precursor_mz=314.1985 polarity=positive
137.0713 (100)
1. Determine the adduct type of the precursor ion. [M+H]+
2. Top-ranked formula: C17H23N5O
3. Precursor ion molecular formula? C17H24N5O+
4. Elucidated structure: C1CN(C(=O)c2c(C)nn(C)c2C)CCN1Cc1ccccn1
5. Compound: 1-[(pyridin-2-yl)methyl]-4-(1,3,5-trimethyl-1H-pyrazole-4-carbonyl)piperazine
6. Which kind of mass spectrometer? Bruker timsTOF Pro 2
7. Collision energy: 40 eV
8. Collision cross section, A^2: 178.7
